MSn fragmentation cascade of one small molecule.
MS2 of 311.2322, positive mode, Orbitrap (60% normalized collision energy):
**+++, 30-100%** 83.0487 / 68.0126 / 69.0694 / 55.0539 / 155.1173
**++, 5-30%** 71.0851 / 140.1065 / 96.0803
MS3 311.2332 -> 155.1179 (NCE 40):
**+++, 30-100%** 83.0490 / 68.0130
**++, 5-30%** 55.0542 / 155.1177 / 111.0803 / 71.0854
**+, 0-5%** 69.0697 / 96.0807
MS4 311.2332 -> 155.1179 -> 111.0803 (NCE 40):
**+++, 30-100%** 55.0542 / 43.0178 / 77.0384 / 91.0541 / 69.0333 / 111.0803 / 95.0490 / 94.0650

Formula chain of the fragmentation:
C17H31N2O3+ -(C9H16O2)-> C8H15N2O+ -(CH4N2)-> C7H11O+
How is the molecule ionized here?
[M+H]+
What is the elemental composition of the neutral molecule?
C17H30N2O3
Any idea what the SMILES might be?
CCCCCC(O)CCC(=O)NNC1=CC(=O)CC(C)(C)C1
